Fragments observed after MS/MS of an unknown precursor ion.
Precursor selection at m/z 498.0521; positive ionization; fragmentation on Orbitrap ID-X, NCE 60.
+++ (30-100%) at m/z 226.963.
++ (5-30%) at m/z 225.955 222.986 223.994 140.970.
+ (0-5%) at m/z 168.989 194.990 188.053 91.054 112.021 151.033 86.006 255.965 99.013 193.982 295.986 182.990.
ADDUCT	[M]+
FORMULA	C24H21ClN3OS3+
SMILES	c1ccc(C[n+]2ccsc2C=c2sc(=C3Sc4cc(Cl)ccc4N3C)c(=O)n2CC)cc1
